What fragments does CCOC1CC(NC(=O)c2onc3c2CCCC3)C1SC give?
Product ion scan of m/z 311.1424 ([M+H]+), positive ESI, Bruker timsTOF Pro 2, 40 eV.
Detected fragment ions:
[67.0548:3% [C5H7+] 68.0498:7% [C4H6N+] 69.0340:3% [C4H5O+] 77.0389:3% [C6H5+] 79.0547:2% [C6H7+] 80.0135:31% [C4H2NO+] 94.0660:11% [C6H8N+] 96.0813:4% [C6H10N+] 122.0606:6% [C7H8NO+] 124.0765:11% [C7H10NO+] 150.0558:100% [C8H8NO2+] 217.0970:2% [C12H13N2O2+]]
CCS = 175.6
